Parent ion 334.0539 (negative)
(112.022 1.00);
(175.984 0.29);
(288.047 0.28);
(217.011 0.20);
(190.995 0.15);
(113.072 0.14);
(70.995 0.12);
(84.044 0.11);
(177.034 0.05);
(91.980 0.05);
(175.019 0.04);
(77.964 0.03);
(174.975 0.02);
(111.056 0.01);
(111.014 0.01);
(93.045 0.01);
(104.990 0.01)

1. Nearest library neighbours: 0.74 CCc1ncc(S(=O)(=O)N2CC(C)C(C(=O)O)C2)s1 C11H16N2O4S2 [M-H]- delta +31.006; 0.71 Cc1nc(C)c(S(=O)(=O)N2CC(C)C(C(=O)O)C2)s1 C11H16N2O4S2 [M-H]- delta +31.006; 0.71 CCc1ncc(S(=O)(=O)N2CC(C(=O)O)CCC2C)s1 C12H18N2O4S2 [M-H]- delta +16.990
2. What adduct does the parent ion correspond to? [M+HCOO]-
3. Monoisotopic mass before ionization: 289.0555
4. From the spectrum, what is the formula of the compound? C10H15N3O3S2
5. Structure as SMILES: CC(=O)NC1CN(S(=O)(=O)c2sc(C)nc2C)C1
6. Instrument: Bruker timsTOF Pro 2
7. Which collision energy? 40 eV
8. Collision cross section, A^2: 167.1
